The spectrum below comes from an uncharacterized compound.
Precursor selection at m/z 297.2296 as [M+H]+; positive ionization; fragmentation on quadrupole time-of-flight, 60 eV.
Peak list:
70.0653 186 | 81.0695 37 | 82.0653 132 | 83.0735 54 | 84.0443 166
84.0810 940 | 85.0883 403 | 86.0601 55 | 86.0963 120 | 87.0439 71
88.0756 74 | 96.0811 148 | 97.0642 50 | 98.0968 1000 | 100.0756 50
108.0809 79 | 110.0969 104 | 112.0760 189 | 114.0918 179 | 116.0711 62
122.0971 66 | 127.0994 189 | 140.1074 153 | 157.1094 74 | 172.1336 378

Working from [M+H]+: M = 297.2296 - 1.0073 = 296.2223 Da.
Got 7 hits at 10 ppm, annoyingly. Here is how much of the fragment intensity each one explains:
C15H28N4O2 +3.7 ppm, 100%
C10H26F2N8 -8.5 ppm, 65%
C8H25FN10O +8.9 ppm, 72%
C20H28N2 -9.9 ppm, 66%
Chosen: C15H28N4O2. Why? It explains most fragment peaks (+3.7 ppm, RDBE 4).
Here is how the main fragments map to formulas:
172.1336 C9H18NO2+, loss of C6H11N3
140.1074 C8H14NO+, loss of C7H15N3O
114.0918 C6H12NO+, loss of C9H17N3O
112.0760 C6H10NO+, loss of C9H19N3O
98.0968 C6H12N+, loss of C9H17N3O2
85.0883 C5H11N+, loss of C10H18N3O2
84.0810 C5H10N+, loss of C10H19N3O2
84.0443 C4H6NO+, loss of C11H23N3O
70.0653 C4H8N+, loss of C11H21N3O2
Interpreted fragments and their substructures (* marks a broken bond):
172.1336 *CN1CC(COC)OC(C)(C)C1
140.1074 *CC1CN(C*)CC(C)(C)O1
114.0918 *C1CN(*)CC(C)(C)O1
112.0760 *C1CN(*)CC(C)(C)O1
ID: CCCn1c(C)nnc1CN1CC(COC)OC(C)(C)C1  FORMULA: C15H28N4O2
Chiral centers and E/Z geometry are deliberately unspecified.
